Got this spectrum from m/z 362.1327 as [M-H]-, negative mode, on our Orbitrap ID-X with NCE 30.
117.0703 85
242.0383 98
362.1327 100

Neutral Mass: 363.1405
Formula: C21H21N3OS
Smiles: CCC(C(=O)Nc1cccc(-c2cn3c(n2)SCC3)c1)c1ccccc1
